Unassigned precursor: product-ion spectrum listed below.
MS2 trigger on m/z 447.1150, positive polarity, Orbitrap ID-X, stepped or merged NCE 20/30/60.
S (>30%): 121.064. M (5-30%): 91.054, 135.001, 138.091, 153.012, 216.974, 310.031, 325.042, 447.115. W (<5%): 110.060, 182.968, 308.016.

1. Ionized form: [M+H]+
2. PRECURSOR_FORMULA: C20H23N4O4S2+
3. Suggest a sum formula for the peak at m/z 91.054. C7H7+
4. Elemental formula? C20H22N4O4S2
5. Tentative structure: COc1cccc(CNC(=O)C2CCCN(S(=O)(=O)c3cccc4nsnc34)C2)c1
6. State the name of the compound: 1-(2,1,3-benzothiadiazol-4-ylsulfonyl)-N-(3-methoxybenzyl)-3-piperidinecarboxamide
